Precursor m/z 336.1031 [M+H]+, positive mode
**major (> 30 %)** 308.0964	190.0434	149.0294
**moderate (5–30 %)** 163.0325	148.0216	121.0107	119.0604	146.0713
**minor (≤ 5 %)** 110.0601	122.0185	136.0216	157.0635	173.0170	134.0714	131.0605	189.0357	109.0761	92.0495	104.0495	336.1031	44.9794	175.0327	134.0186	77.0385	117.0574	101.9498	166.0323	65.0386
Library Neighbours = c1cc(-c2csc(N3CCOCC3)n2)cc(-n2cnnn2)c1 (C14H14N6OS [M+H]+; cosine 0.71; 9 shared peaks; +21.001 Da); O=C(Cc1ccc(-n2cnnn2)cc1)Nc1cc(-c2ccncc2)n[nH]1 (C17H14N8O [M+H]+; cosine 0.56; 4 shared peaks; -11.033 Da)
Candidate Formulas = C17H19Cl2N3 (+0.7 ppm), C16H13N7S (+1.5 ppm), C13H20ClFN3O2P (-2.2 ppm), C23H13NO2 (+3.6 ppm); 39 CHNOPSFCl formulas within 5 ppm
Formula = C16H13N7S
Precursor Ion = C16H14N7S+
Fragments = 190.0434 C9H8N3S+
Smiles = Cc1cccnc1Nc1nc(-c2cccc(-n3cnnn3)c2)cs1
Instrument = Orbitrap ID-X, MSn scans merged into one pseudo-MS2
Collision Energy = merged NCE 15/20/40/60
